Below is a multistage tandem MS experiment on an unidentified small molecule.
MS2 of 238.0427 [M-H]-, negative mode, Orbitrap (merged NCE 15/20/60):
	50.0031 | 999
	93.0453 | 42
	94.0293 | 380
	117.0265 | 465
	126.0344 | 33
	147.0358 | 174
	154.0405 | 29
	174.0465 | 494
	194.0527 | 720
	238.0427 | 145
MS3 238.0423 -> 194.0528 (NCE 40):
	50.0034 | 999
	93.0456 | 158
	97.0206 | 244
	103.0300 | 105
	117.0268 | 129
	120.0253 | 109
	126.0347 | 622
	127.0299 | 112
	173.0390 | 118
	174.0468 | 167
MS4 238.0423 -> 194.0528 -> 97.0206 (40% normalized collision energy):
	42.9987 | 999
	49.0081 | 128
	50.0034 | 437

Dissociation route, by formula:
C10H6F2N3O2- -(CO2)-> C9H6F2N3- -(C5H4FN)-> C4H2FN2-
Formula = C10H7F2N3O2
Smiles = O=C(O)c1cnn(-c2ccncc2)c1C(F)F
